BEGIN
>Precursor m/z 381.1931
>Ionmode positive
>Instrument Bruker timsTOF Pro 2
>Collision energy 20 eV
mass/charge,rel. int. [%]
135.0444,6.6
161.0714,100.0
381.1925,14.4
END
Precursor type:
[M+H]+
Neutral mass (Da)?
380.1848
Candidate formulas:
C21H24N4O3 (+2.6 ppm), C19H21FN8 (-3.9 ppm), C14H29N4O6P (+8.8 ppm); 66 CHNOPSFCl formulas within 10 ppm
State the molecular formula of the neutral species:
C21H24N4O3
Major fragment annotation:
161.0714 C9H9N2O+; 135.0444 C8H7O2+
Is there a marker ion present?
135.0444 = methylenedioxybenzyl or methoxybenzoyl
Anyone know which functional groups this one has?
amide; methoxy; benzene ring; pyridine; piperazine
Structure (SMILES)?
C1CN(C(=O)c2ccc(NC3CC3)nc2)CCN1C(=O)c1cccc(OC)c1
